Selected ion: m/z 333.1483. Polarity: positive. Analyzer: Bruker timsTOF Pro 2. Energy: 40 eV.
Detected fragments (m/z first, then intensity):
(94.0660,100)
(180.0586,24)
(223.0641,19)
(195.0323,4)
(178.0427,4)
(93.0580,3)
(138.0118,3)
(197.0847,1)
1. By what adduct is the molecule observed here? [M+H]+
2. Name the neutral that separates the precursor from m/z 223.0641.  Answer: C6H10N2
3. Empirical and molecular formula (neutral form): C17H21ClN4O
4. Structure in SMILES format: Cn1cccc1CNC(=O)NC1CCN(c2ccc(Cl)cc2)C1
